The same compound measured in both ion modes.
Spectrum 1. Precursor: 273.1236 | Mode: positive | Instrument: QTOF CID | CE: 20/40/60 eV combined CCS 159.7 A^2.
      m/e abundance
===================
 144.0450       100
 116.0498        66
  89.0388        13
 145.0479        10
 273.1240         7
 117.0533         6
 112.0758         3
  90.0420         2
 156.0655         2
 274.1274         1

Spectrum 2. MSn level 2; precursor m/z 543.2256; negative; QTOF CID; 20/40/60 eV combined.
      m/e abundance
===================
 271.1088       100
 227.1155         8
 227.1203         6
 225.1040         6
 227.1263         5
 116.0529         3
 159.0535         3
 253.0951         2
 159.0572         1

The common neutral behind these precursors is 272.1163 from 273.1236 as [M+H]+, 272.1164 from 543.2256 as [2M-H]-.
Question: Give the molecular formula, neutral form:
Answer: C15H16N2O3
Question: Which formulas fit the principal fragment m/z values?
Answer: from the [2M-H]- precursor, 271.1088 C15H15N2O3-; 227.1203 C14H15N2O-; 225.1040 C14H13N2O-
Question: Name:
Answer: 1-(1H-indole-7-carbonyl)piperidine-4-carboxylic acid
Question: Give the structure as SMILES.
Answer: C1CC(C(=O)O)CCN1C(=O)c1cccc2cc[nH]c12
